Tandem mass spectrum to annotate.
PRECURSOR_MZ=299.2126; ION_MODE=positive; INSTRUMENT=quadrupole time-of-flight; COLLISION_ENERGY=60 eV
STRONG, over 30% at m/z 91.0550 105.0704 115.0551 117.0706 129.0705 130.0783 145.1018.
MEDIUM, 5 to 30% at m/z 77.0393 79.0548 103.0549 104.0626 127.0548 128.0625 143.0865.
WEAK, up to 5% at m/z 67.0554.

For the [M+H]+ case the neutral comes to 299.2126 - 1.0073 = 298.2053 Da.
Got 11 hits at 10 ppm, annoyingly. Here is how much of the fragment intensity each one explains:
C16H27FN2O2 -1.1 ppm, 26%
C19H26N2O +2.7 ppm, 100%
C17H31O2P -2.8 ppm, 26%
C12H23FN8 +7.9 ppm, 80%
The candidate C19H26N2O wins on explained fragment intensity; error +2.7 ppm, RDBE 8.
How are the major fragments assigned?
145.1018 C11H13+, loss of C8H14N2O
130.0783 C10H10+, loss of C9H17N2O
117.0706 C9H9+, loss of C10H18N2O
115.0551 C9H7+, loss of C10H20N2O
105.0704 C8H9+, loss of C11H18N2O
Q: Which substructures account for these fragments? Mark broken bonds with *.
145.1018 *Cc1ccc2c(c1)CCCC2
130.0783 *c1ccc2c(c1)CCCC2
With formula C19H26N2O, the structure that explains the spectrum is O=C(NC1CC1)C1CCCN1Cc1ccc2c(c1)CCCC2.
